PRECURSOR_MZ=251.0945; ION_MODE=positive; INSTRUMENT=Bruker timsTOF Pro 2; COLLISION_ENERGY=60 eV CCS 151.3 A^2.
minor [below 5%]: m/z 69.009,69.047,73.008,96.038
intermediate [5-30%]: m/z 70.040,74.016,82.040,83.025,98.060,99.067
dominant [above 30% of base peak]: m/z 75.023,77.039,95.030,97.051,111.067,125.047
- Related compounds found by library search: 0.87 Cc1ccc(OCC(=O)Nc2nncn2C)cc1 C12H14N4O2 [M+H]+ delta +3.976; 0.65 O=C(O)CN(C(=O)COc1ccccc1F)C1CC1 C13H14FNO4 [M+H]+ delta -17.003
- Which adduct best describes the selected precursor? [M+H]+
- Mass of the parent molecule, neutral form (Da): 250.0866
- What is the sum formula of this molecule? C11H11FN4O2
- Annotated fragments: 99.067 C3H7N4+; 97.051 C3H5N4+; 96.038 C6H5F+; 95.030 C6H4F+; 82.040 C3H4N3+; 77.039 C6H5+; 75.023 C6H3+; 70.040 C2H4N3+
- Best-matching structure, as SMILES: c1(NC(=O)COc2ccccc2F)nncn1C
- Best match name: 2-(2-fluorophenoxy)-N-(4-methyl-4H-1,2,4-triazol-3-yl)acetamide
